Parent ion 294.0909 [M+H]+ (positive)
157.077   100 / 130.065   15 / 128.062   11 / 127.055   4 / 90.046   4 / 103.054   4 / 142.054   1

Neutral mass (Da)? 293.0834. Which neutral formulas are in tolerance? C13H15N3O3S (+0.7 ppm), C13H13ClFN5 (-2.5 ppm), C15H16ClNO3 (+6.0 ppm), C12H18Cl2FN3 (-8.7 ppm); 44 CHNOPSFCl formulas within 10 ppm. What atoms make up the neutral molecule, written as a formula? C13H15N3O3S. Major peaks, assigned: 157.077 C10H9N2+; 90.046 C7H6+. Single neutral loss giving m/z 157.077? C3H7NO3S. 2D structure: CC(C(N)=O)S(=O)(=O)Cc1ccc(-n2cccn2)cc1. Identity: 2-{[4-(1H-pyrazol-1-yl)phenyl]methanesulfonyl}propanamide. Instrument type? Bruker timsTOF Pro 2. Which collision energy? 40 eV. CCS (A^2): 158.4.
